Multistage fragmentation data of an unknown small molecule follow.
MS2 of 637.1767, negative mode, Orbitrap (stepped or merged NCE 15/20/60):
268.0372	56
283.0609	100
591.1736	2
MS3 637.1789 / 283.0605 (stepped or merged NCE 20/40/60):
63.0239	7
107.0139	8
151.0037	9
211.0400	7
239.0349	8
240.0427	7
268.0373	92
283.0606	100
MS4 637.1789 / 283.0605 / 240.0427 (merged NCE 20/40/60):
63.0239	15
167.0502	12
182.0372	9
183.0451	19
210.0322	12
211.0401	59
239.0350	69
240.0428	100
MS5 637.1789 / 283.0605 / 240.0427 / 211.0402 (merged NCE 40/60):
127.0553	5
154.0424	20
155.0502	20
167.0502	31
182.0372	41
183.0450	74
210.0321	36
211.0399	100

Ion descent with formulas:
C29H33O16-, minus C13H22O11 gives C16H11O5-, minus C2H3O gives C14H8O4-, minus CHO gives C13H7O3-
Adduct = [M+HCOO]-
Formula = C28H32O14
Name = Linarin
Smiles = COc1ccc(-c2cc(=O)c3c(O)cc(OC4OC(COC5OC(C)C(O)C(O)C5O)C(O)C(O)C4O)cc3o2)cc1
